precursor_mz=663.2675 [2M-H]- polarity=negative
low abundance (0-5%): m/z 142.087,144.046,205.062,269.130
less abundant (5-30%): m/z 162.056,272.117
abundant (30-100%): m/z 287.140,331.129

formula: C17H20N2O5
fragments: 331.129 C17H19N2O5-; 287.140 C16H19N2O3-; 162.056 C9H8NO2-
rdbe: 9
smiles: O=C(c1cccc2c1OC(C)C(=O)N2)N1CC(C(=O)O)CCC1C
name: 6-methyl-1-(2-methyl-3-oxo-3,4-dihydro-2H-1,4-benzoxazine-8-carbonyl)piperidine-3-carboxylic acid
instrument: Bruker timsTOF Pro 2
collision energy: 60 eV
ccs: 240.0
